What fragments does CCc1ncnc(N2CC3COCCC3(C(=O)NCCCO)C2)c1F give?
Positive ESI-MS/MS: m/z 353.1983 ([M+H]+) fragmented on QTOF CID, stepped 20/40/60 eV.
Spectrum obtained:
strong (>30%): 353.2007
medium (5-30%): 250.1362 154.0783 206.1099
weak (<5%): 192.0944 142.0785 220.1256
CCS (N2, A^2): 185.4
